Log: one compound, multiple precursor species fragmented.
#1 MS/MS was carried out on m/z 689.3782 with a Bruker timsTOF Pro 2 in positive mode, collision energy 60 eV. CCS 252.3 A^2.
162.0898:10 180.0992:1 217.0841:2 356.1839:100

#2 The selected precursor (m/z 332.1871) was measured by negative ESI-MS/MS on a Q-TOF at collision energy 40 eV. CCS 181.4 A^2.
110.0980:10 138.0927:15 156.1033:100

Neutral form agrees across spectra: 333.1945 from 689.3782 as [2M+Na]+; 333.1944 from 332.1871 as [M-H]-.
Chemical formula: C19H27NO4. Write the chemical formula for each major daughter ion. from the [2M+Na]+ precursor, 356.1839 C19H27NNaO4+; 162.0898 C8H13NNaO+. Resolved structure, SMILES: COc1cccc(C(C)CC(=O)N2CCCCC2CCC(=O)O)c1.
